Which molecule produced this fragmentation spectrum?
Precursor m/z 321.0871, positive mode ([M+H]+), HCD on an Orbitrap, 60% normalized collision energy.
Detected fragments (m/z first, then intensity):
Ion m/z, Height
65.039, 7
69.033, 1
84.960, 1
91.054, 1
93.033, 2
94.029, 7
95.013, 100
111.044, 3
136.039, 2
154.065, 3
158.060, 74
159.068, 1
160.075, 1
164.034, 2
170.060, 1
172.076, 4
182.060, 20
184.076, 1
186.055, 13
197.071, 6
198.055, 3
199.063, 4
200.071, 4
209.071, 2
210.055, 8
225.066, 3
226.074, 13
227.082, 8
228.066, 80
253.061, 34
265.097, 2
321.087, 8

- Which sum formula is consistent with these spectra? C18H12N2O4
- Structure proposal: O=C(Nc1ccc(-c2nc3ccccc3o2)c(O)c1)c1ccco1
